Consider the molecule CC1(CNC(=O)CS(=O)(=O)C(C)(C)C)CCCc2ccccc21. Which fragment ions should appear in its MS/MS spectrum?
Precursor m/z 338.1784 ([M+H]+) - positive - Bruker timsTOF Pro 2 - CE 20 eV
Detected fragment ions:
mz Relative label
108.012 2 C2H6NO2S+
117.070 10 C9H9+
124.007 7 C2H6NO3S+
145.102 4 C11H13+
157.102 7 C12H13+
159.118 98 C12H15+
180.069 3 C6H14NO3S+
201.128 5 C14H17O+
202.124 11 C13H16NO+
218.155 88 C14H20NO+
264.106 40 C14H18NO2S+
266.105 3
282.116 100 C14H20NO3S+
284.114 8
338.178 15 C18H28NO3S+
